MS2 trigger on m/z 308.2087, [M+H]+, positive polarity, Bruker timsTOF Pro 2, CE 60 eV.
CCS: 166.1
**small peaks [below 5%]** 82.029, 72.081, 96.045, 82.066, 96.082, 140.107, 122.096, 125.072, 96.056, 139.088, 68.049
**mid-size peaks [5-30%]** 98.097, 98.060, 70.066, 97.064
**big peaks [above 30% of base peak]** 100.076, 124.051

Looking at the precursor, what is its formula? C15H26N5O2+. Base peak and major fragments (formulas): 124.051 C5H6N3O+; 100.076 C5H10NO+; 98.097 C6H12N+. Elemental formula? C15H25N5O2. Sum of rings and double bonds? 6. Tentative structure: Cn1nncc1CC(=O)N1CCCC(CN2CCOCC2)C1.
